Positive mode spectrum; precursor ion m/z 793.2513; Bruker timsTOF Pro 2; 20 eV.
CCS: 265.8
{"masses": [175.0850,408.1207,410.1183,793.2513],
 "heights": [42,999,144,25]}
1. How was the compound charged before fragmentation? [2M+Na]+
2. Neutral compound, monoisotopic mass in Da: 385.1306
3. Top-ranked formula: C19H20ClN5O2
4. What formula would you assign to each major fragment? 175.0850 C8H12N2NaO+
5. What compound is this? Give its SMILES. c1ccc(OC)nc1CN(C)C(=O)Nc1nn(-c2ccccc2Cl)cc1C
